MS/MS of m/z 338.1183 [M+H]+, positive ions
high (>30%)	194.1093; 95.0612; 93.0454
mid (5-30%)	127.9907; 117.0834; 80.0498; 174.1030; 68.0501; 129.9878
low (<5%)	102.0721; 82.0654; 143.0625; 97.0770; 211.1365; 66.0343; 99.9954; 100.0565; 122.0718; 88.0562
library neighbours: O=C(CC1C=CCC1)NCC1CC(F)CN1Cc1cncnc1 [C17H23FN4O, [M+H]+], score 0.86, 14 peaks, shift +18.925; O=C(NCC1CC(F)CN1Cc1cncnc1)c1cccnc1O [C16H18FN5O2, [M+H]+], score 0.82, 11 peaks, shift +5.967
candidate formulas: C15H17ClFN5O (+1.4 ppm), C13H22ClFN3O2P (-3.5 ppm), C12H23ClF3NO2S (+6.0 ppm); 67 CHNOPSFCl formulas within 10 ppm
formula: C15H17ClFN5O
rdbe: 9
smiles: C(=O)(NCC1CC(F)CN1Cc1cncnc1)c1cc(Cl)c[nH]1
instrument: Bruker timsTOF Pro 2
collision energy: 40 eV
ccs: 176.8
